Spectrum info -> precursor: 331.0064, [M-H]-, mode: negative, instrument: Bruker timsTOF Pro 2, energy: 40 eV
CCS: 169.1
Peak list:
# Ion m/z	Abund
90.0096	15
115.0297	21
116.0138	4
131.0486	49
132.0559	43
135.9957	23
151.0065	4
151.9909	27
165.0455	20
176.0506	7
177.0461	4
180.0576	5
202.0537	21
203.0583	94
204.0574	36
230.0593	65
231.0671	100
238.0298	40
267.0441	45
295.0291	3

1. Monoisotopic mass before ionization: 332.0135
2. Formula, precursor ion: C14H8ClN4O2S-
3. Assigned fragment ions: 295.0291 C14H7N4O2S-, 135.9957 C7H3ClN-, 132.0559 C7H6N3-, 115.0297 C7H3N2-
4. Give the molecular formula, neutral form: C14H9ClN4O2S
5. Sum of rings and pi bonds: 12
6. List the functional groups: aniline nitrogen; nitrile; sulfonamide; benzene ring; pyrazole; aryl chloride
7. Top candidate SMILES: N#Cc1ccc(S(=O)(=O)Nc2cccc3[nH]ncc23)c(Cl)c1
8. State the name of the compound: 2-chloro-4-cyano-N-(1H-indazol-4-yl)benzene-1-sulfonamide
